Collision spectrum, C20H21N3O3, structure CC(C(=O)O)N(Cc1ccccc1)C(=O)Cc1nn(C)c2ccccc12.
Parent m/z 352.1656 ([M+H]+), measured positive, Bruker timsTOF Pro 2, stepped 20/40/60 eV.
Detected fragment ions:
m/z  intensità  assegnazione
91.0547  100  C7H7+
134.0967  26  C9H12N+
145.0764  70  C9H9N2+
180.1024  13  C10H14NO2+
235.1234  24
263.1182  17  C17H15N2O+
306.1606  11  C19H20N3O+
352.1662  14  C20H22N3O3+
Ion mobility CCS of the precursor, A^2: 181.4
